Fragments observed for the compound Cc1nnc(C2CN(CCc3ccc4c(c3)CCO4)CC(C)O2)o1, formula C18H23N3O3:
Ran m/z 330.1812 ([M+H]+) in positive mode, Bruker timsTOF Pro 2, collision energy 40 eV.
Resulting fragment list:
# intense (> 30 %)
147.081 [C10H11O+]
# moderate (5–30 %)
91.054 [C7H7+]; 119.086 [C9H11+]; 107.049 [C7H7O+]
# faint (≤ 5 %)
132.057 [C7H6N3+]; 128.062 [C10H8+]; 129.070 [C10H9+]; 117.070 [C9H9+]; 142.066 [C10H8N+]
Ion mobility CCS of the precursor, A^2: 182.5
